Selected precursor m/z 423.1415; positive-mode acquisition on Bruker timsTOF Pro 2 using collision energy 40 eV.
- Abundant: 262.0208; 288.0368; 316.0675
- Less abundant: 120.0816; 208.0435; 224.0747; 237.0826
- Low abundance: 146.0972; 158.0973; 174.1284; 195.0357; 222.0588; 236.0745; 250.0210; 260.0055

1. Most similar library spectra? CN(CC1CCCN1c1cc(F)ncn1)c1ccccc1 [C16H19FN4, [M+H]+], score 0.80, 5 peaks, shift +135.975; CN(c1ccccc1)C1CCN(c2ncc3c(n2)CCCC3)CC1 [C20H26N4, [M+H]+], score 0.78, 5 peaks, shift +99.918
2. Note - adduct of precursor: [M+H]+
3. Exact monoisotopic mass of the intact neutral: 422.1334
4. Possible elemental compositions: C20H26N2O4S2 (+2.0 ppm), C13H31N2O7PS2 (+7.6 ppm), C13H26ClF3N6S2 (+9.8 ppm); 219 CHNOPSFCl formulas within 10 ppm
5. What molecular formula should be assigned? C20H26N2O4S2
6. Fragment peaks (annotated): 316.0675 C13H18NO4S2+, 288.0368 C11H14NO4S2+, 262.0208 C9H12NO4S2+, 237.0826 C12H15NO2S+, 224.0747 C11H14NO2S+, 208.0435 C10H10NO2S+, 120.0816 C8H10N+
7. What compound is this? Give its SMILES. O=S(C)(=O)c1cc(S(C)(=O)=O)ccc1N1CCCC1CN(C)c1ccccc1
